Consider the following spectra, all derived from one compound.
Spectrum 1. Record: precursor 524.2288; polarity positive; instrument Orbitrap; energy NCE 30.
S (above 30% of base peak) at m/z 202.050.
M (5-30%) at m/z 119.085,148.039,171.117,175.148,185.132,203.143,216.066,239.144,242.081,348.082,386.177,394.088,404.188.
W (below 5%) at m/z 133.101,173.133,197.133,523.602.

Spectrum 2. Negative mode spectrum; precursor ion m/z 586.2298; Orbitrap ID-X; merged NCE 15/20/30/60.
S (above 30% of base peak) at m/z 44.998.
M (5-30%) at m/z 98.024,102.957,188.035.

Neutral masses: 541.2321 from 524.2288 as [M+H-H2O]+, 541.2316 from 586.2298 as [M+HCOO]-.
Molecular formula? C29H35NO9. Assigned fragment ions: from the [M+H-H2O]+ precursor, 386.177 C25H24NO3+; 242.081 C14H12NO3+; 216.066 C12H10NO3+; 203.143 C14H19O+; 202.050 C11H8NO3+. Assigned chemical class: Steroid lactones. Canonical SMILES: CC(=O)OCC1(C)C(OC(C)=O)CCC2(C)C1CC(O)C1(C)Oc3cc(-c4cccnc4)oc(=O)c3C(O)C21. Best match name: 7-deacetylpyripyropene A. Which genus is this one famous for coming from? Aspergillus.
